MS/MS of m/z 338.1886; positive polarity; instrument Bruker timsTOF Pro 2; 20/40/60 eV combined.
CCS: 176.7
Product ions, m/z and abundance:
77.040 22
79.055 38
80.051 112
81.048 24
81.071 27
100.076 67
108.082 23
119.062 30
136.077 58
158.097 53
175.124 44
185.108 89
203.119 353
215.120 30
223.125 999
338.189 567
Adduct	[M+H]+
Neutral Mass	337.1802
Precursor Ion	C17H25FN3O3+
Fragments	223.125 C12H16FN2O+, 203.119 C9H16FN2O2+, 185.108 C9H14FN2O+, 175.124 C8H16FN2O+, 100.076 C5H10NO+
Diagnostic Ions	100.076 = methylene-morpholinium
Formula	C17H24FN3O3
Rdbe	7
Groups	amide; tertiary amine; morpholine; pyrrolidine
Smiles	O=C(C1CC(F)CN1Cc1noc2c1CCCC2)N1CCOCC1
